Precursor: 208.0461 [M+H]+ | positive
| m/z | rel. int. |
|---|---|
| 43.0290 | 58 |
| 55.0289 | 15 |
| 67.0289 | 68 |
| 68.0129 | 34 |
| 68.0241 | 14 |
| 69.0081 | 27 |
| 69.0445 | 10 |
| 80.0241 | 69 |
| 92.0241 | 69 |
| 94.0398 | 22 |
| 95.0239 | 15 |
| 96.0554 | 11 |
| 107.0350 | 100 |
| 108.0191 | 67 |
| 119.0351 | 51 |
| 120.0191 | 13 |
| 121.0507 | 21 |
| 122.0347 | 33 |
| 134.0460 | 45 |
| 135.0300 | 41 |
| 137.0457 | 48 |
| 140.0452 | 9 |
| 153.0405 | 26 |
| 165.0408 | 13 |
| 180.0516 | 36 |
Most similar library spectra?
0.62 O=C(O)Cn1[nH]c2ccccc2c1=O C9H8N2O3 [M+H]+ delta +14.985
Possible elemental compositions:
C7H13NO2S2 (+0.3 ppm), C5H7F2N5S (-1.0 ppm), C7H5N5O3 (-2.0 ppm), C6H9NO7 (+4.5 ppm)
Determine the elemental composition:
C7H5N5O3
Peak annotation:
180.0516 C6H6N5O2+; 134.0460 C5H4N5+; 119.0351 C5H3N4+
How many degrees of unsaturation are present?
8
Which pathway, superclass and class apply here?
Alkaloids > Pseudoalkaloids > pteridine alkaloids
Inferred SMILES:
Nc1nc(=O)c2nc(C(=O)O)cnc2[nH]1
Name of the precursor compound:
pterin-6-carboxylic acid
Detected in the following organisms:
Capsicum annuum
Instrument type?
Orbitrap ID-X
Energy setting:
60% (normalized)
